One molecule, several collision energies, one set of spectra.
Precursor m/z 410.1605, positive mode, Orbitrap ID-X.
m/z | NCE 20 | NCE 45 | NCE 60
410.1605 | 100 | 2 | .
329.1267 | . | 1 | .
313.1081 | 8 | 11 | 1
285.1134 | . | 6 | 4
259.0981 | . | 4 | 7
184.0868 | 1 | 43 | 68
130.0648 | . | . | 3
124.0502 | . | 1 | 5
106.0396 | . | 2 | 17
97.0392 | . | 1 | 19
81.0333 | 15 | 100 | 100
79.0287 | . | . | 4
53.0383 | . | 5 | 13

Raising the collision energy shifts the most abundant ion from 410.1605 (C24H20N5O2+) to 81.0333 (C5H5O+).
Question: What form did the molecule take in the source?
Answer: [M+H]+
Question: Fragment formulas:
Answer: 313.1081 C19H13N4O+, 81.0333 C5H5O+, 53.0383 C4H5+
Question: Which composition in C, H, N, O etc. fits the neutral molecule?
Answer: C24H19N5O2
Question: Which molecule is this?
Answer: N-[(FURAN-2-YL)METHYL]-3-({2-PHENYLIMIDAZO[1,2-A]PYRAZIN-3-YL}AMINO)BENZAMIDE
Question: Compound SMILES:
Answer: O=C(NCc1ccco1)c1cccc(Nc2c(-c3ccccc3)nc3cnccn23)c1
